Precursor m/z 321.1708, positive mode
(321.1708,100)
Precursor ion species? [M+H]+
Candidate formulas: C19H20N4O (-0.6 ppm), C11H24N6O3S (+1.4 ppm), C16H21FN4O2 (-4.2 ppm), C12H17FN10 (+4.2 ppm), C16H26F2O2S (+4.3 ppm); 15 CHNOPSFCl formulas within 5 ppm
What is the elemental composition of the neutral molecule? C19H20N4O
MS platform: Orbitrap ID-X
Which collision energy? 20% (normalized)
